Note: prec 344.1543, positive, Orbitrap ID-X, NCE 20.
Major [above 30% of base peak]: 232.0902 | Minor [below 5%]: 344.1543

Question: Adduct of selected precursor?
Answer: [M+H]+
Question: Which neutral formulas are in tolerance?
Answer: C9H23ClFN9S (+0.2 ppm), C17H21N5OS (+1.0 ppm), C9H25N7O3S2 (+2.9 ppm); 25 CHNOPSFCl formulas within 5 ppm
Question: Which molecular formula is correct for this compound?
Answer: C17H21N5OS
Question: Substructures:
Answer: tertiary amine; benzene ring; piperazine
Question: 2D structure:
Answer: CC(C)c1noc(CN2CCN(c3nsc4ccccc34)CC2)n1
